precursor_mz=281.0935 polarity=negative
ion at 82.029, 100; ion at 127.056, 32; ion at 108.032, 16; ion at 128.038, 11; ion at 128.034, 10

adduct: [M-H]-
formula: C16H14N2O3
fragments: 127.056 C10H7-; 108.032 C5H4N2O-; 82.029 C4H4NO-
smiles: c1ccc2cc(C(=O)NC3CCC(=O)NC3=O)ccc2c1
instrument: Bruker timsTOF Pro 2
collision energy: 60 eV
ccs: 169.2
